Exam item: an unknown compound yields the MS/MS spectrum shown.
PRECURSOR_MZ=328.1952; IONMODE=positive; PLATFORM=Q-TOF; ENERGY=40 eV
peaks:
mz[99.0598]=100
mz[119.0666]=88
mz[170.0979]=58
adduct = [M+H]+
formula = C15H23F2N5O
smiles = Cc1nc(CN2CCN(C(=O)C3CCC(F)(F)CC3)CC2)n[nH]1
